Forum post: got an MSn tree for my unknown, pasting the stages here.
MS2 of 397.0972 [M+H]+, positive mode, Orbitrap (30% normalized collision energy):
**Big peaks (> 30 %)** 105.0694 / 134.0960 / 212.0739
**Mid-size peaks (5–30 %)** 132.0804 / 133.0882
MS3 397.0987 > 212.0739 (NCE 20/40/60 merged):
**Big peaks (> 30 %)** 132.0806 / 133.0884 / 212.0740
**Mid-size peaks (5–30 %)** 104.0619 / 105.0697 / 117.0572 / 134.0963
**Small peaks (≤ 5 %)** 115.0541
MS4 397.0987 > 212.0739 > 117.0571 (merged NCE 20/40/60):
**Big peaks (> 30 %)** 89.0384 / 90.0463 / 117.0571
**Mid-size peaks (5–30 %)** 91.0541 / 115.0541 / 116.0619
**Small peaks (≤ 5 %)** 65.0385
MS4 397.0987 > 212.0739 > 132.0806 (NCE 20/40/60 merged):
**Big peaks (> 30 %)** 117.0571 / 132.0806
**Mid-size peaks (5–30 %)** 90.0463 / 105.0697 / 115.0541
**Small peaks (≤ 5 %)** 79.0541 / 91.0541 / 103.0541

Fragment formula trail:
C18H22ClN2O4S+ -(C8H8ClNO2)-> C10H14NO2S+ -(C2H7O2S)-> C8H7N+
C18H22ClN2O4S+ -(C8H8ClNO2)-> C10H14NO2S+ -(CH4O2S)-> C9H10N+
{"formula": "C18H21ClN2O4S", "smiles": "COc1ccc(NC(=O)CN(CCc2ccccc2)S(C)(=O)=O)cc1Cl", "name": "N-(3-chloro-4-methoxyphenyl)-2-[(methylsulfonyl)(2-phenylethyl)amino]acetamide"}
